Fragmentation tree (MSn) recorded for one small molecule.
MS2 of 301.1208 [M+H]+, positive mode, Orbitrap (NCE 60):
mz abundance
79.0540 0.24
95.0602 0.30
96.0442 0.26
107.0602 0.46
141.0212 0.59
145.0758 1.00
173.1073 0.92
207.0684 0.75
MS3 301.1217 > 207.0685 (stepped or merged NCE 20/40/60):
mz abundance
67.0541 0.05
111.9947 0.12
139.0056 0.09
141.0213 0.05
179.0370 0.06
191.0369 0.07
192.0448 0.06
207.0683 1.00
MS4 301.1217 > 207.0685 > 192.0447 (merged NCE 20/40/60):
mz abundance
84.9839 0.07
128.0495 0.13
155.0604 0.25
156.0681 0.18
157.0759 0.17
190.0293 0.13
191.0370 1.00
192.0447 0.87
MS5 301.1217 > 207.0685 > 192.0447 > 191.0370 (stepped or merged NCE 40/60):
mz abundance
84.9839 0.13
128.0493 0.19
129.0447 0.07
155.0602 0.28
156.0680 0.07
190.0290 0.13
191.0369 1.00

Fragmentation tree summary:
C16H18ClN4+ -(C5H6N2)-> C11H12ClN2+ -(CH3)-> C10H9ClN2+ -(H)-> C10H8ClN2+
Formula	C16H17ClN4
Name	3-chloro-4-[5-(pyridin-2-yl)-octahydropyrrolo[3,4-b]pyrrol-1-yl]pyridine
Smiles	Clc1cnccc1N1CCC2CN(c3ccccn3)CC21
